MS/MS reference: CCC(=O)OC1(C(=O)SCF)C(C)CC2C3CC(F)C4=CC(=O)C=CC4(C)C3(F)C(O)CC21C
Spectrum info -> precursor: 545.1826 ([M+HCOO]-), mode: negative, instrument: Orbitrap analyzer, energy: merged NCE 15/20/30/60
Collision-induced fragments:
    Masse 44.998 Int. 1.00 "CHO2-"
    Masse 413.176 Int. 0.10
    Masse 64.986 Int. 0.09 "CH2FS-"
    Masse 329.154 Int. 0.08
    Masse 545.180 Int. 0.06
    Masse 73.029 Int. 0.03 "C3H5O2-"
    Masse 433.183 Int. 0.03 "C24H27F2O5-"
